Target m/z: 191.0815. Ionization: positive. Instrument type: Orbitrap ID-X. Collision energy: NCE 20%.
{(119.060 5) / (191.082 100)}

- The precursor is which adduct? [M+H]+
- Exact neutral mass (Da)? 190.0742
- Empirical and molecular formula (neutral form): C10H10N2O2
- What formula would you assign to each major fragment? 119.060 C7H7N2+
- What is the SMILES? O=C(O)CCn1cnc2ccccc21
